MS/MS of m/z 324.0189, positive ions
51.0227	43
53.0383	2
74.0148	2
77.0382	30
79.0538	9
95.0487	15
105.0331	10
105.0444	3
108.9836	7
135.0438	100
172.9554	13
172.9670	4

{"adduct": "[M+H]+", "candidate_formulas": "C15H11Cl2NO3 (+0.1 ppm), C16H6ClF4N (-2.7 ppm), C10H14Cl2F3NOS (-2.8 ppm), C9H12Cl2N5O2P (+3.3 ppm), C13H10ClN3O3S (-4.7 ppm); 40 CHNOPSFCl formulas within 5 ppm", "formula": "C15H11Cl2NO3", "fragments": "135.0438 C8H7O2+, 95.0487 C6H7O+, 77.0382 C6H5+", "diagnostic_ions": "135.0438 = methylenedioxybenzyl or methoxybenzoyl, 105.0331 = benzoyl, 77.0382 = phenyl", "rdbe": "10", "class": "Benzenoids > Benzene and substituted derivatives > Benzoic acids and derivatives", "smiles": "O=C(NCc1ccc2c(c1)OCO2)c1c(Cl)cccc1Cl", "name": "Alda-1", "instrument": "Orbitrap ID-X, MSn scans merged into one pseudo-MS2", "collision_energy": "NCE 20/30/40/60 merged"}
